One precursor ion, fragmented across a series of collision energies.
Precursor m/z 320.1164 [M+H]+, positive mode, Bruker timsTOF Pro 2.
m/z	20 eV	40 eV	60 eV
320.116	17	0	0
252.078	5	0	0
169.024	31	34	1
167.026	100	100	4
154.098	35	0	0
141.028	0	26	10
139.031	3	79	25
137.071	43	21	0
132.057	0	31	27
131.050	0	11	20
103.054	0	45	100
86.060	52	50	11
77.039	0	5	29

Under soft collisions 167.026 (C9H8ClO+) leads; under hard collisions 103.054 (C8H7+) leads.
Which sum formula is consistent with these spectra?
C16H18ClN3O2
Give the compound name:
N-(8-chloro-3,4-dihydro-2H-1-benzopyran-4-yl)-4-(1H-pyrazol-1-yl)butanamide
Enter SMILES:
n1(CCCC(=O)NC2CCOc3c(Cl)cccc32)cccn1
